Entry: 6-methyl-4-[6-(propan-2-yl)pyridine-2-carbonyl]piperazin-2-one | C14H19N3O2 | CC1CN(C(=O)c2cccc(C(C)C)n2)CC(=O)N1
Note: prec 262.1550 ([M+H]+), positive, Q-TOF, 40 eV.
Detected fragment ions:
70.066:25 77.039:231 79.055:48 80.050:44 91.054:280 92.050:55 93.070:863 103.054:113 105.058:32 118.066:52 120.081:999 138.092:32 147.092:91 205.134:47
CCS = 162.4
